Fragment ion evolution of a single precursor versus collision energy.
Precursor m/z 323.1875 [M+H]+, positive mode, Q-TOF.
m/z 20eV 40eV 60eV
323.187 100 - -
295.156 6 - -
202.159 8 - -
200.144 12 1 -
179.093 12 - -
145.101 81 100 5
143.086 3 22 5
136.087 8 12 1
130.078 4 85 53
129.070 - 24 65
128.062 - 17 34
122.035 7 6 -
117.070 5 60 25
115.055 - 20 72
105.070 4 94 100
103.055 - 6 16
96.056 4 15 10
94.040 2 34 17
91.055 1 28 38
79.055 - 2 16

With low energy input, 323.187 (C19H23N4O+) is the prominent product ion; with high energy input, 105.070 (C8H9+) is.
FRAGMENTS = 200.144 C14H18N+; 179.093 C8H11N4O+; 145.101 C11H13+; 143.086 C11H11+; 136.087 C7H10N3+; 130.078 C10H10+; 129.070 C10H9+; 128.062 C10H8+
FORMULA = C19H22N4O
SMILES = C1CC1N(C(=O)c1nccnc1N)C1CC(c2ccccc2C)C1
